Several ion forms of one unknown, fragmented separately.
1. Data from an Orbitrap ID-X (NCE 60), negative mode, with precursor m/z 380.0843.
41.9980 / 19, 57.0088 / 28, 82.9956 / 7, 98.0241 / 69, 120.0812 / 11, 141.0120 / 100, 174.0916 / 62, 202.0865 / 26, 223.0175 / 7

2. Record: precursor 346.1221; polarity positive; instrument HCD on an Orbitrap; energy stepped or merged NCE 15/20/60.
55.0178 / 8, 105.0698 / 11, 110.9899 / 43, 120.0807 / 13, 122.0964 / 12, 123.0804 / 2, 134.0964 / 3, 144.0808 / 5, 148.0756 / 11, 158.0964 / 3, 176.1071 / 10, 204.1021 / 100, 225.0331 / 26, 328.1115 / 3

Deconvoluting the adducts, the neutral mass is 345.1149 from 380.0843 as [M+Cl]-; 345.1148 from 346.1221 as [M+H]+.
Anyone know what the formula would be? C17H19N3O3S
Major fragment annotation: from the [M+Cl]- precursor, 202.0865 C12H12NO2-; 174.0916 C11H12NO-; 98.0241 C4H4NO2-; 57.0088 CHN2O-; 41.9980 CNO-
SMILES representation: Cc1ccc(NC(=O)CCC(=O)NNC(=O)c2cccs2)cc1C
Structure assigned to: N-(3,4-dimethylphenyl)-4-oxo-4-[2-(thien-2-ylcarbonyl)hydrazino]butanamide
